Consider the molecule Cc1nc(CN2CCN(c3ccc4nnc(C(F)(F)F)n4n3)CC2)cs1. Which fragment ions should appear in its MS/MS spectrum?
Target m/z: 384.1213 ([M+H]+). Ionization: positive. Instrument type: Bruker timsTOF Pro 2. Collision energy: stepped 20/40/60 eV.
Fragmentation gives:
- STRONG: 112.0218, 384.1222
- MEDIUM: 70.9952
- WEAK: 114.0179
Collision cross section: 189.1
